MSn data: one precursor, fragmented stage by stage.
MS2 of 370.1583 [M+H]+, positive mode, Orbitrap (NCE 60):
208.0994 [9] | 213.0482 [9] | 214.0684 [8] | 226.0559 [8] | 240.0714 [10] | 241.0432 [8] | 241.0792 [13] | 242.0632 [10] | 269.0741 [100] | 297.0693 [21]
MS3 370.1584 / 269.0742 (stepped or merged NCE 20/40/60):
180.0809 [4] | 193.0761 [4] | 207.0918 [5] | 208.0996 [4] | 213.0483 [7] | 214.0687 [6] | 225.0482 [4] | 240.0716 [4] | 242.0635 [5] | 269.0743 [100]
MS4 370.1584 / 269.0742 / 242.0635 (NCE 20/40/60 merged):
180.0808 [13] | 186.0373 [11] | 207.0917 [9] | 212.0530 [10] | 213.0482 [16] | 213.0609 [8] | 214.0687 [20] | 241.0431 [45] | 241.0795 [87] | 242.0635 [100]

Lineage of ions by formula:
C20H24N3O2S+, minus C5H11NO gives C15H13N2OS+, minus CHN gives C14H12NOS+
1. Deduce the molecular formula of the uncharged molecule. C20H23N3O2S
2. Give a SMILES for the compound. s1c(C(=O)N(CC)CC)c(N)c2c3c(c(-c4ccco4)nc12)CCCC3
